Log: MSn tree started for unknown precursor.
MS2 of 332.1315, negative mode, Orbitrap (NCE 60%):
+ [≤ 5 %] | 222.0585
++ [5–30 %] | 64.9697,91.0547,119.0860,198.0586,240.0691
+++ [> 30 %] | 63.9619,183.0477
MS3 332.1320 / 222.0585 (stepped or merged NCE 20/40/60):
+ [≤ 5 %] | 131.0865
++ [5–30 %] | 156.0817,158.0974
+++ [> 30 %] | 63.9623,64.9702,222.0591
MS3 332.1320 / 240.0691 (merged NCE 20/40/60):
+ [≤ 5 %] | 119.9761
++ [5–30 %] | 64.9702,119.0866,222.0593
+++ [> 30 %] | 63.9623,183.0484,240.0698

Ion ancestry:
C18H22NO3S-, minus C7H10O gives C11H12NO2S-
C18H22NO3S-, minus C7H8 gives C11H14NO3S-
- Ion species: [M-H]-
- Chemical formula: C18H23NO3S
- Canonical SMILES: Cc1cc(C)c(S(=O)(=O)NCC(O)Cc2ccccc2)cc1C
